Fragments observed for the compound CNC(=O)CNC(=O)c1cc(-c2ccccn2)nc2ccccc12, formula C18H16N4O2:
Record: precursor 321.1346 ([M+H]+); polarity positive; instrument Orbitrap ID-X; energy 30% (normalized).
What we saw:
(205.076,31) / (233.071,46) / (262.097,100) / (290.092,4) / (321.135,8)
